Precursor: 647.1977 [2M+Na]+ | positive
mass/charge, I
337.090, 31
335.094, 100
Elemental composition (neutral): C15H18ClFN2O2. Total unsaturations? 7. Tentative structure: CC(C)(CNC(=O)C1CCC(=O)N1)c1c(F)cccc1Cl. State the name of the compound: N-[2-(2-chloro-6-fluorophenyl)-2-methylpropyl]-5-oxopyrrolidine-2-carboxamide. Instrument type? Bruker timsTOF Pro 2. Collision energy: 20 eV. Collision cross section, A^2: 241.8.
